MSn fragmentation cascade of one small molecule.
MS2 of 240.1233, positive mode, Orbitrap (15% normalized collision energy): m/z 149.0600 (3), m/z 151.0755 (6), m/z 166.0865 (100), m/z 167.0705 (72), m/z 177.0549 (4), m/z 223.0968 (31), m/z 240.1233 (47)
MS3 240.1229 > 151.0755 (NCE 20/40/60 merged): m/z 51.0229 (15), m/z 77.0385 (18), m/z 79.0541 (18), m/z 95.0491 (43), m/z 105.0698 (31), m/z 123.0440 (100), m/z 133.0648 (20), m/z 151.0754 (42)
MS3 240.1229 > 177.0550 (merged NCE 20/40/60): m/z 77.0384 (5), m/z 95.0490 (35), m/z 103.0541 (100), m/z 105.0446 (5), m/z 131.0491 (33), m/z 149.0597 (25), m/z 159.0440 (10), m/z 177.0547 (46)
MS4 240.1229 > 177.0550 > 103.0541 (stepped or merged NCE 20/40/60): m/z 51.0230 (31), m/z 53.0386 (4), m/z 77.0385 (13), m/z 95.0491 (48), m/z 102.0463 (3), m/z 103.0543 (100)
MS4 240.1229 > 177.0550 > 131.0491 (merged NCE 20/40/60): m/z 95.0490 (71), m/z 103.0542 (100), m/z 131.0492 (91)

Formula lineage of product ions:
C12H18NO4+ -(C3H7NO2)-> C9H11O2+
C12H18NO4+ -(C2H9NO)-> C10H9O3+ -(C2H2O3)-> C8H7+
C12H18NO4+ -(C2H9NO)-> C10H9O3+ -(CH2O2)-> C9H7O+
Question: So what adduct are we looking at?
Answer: [M+H]+
Question: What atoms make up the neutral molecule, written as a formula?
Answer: C12H17NO4
Question: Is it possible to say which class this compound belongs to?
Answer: Benzene and substituted derivatives / Phenethylamines
Question: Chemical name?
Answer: Methyldopate
Question: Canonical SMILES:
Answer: CCOC(=O)C(C)(N)Cc1ccc(O)c(O)c1
